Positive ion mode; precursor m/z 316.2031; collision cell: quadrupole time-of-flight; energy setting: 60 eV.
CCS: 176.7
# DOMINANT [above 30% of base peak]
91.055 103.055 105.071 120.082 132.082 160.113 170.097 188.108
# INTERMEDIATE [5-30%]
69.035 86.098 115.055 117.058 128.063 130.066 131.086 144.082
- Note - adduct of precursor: [M+H]+
- Molecular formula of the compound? C18H25N3O2
- Which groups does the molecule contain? lactam; urea; benzene ring
- What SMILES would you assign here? C1CC(=O)N(CC(NC(=O)N(C)C2CCC2)c2ccccc2)C1
